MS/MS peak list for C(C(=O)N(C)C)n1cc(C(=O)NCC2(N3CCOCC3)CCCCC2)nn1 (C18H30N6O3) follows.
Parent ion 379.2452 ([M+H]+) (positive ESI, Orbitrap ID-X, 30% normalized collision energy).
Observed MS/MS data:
mz=86.0597 h=0.33 assignment=C4H8NO+, mz=88.0753 h=0.34 assignment=C4H10NO+, mz=95.0854 h=0.08 assignment=C7H11+, mz=127.0867 h=0.08 assignment=C6H11N2O+, mz=153.0658 h=1.00 assignment=C7H9N2O2+, mz=198.0987 h=0.76 assignment=C7H12N5O2+, mz=292.1782 h=0.24 assignment=C14H22N5O2+
